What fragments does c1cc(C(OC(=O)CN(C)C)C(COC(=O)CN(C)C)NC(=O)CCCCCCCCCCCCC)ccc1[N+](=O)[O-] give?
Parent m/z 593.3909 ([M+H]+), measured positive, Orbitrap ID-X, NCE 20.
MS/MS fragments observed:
104.0702 100
490.3272 40
58.0648 26
387.2645 11
